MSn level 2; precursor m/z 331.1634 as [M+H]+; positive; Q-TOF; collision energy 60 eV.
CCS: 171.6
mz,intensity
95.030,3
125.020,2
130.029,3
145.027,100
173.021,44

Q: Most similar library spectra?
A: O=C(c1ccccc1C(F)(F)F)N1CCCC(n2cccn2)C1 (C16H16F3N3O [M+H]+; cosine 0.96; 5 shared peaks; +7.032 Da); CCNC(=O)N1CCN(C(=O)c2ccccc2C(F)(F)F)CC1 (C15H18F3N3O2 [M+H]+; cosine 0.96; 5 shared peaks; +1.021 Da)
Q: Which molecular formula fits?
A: C16H21F3N2O2
Q: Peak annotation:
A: 173.021 C8H4F3O+, 145.027 C7H4F3+, 130.029 C8H4NO+
Q: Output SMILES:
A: c1cccc(C(=O)N2CCN(CCOC)C(C)C2)c1C(F)(F)F
